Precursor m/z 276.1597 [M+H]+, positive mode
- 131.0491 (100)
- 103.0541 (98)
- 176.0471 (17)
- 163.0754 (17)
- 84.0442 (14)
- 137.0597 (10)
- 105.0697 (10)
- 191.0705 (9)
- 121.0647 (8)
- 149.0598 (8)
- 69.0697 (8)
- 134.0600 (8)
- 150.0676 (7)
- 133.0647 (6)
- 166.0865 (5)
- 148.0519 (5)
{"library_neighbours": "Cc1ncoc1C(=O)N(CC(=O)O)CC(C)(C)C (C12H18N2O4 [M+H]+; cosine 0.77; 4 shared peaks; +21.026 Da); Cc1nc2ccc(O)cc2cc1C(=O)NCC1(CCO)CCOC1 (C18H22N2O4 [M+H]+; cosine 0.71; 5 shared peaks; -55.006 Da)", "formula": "C16H21NO3", "groups": "lactam, methoxy, benzene ring", "name": "Rolipram", "smiles": "COc1ccc(C2CNC(=O)C2)cc1OC1CCCC1", "instrument": "Orbitrap ID-X", "collision_energy": "60% (normalized)"}
